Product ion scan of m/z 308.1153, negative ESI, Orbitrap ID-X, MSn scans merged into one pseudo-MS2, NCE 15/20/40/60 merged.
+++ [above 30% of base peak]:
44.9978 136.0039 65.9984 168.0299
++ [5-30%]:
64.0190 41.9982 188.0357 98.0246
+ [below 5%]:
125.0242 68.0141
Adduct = [M+HCOO]-
Formula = C11H18FNO5
Fragments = 168.0299 C7H6NO4-, 136.0039 C6H2NO3-, 98.0246 C4H4NO2-, 65.9984 C3NO-, 44.9978 CHO2-, 41.9982 CNO-
Smiles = COC(=O)CC(NC(=O)OC(C)(C)C)C(=O)CF
Name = Boc-D-FMK
